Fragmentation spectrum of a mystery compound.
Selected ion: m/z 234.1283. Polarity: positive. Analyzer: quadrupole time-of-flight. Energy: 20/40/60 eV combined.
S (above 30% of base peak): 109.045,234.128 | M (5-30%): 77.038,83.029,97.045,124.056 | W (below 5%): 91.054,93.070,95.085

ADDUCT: [M+H-NH3]+
NEUTRAL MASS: 250.1481
PRECURSOR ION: C14H17FNO+
FRAGMENTS: 124.056 C7H7FN+, 109.045 C7H6F+, 77.038 C6H5+
DIAGNOSTIC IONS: 109.045 = fluorobenzyl, 91.054 = benzyl/tropylium, 77.038 = phenyl
FORMULA: C14H19FN2O
RDBE: 6
GROUPS: amide, secondary amine, benzene ring, aryl fluoride
SMILES: NC(=O)C1CCCCC1NCc1ccccc1F
NAME: 2-{[(2-fluorophenyl)methyl]amino}cyclohexane-1-carboxamide
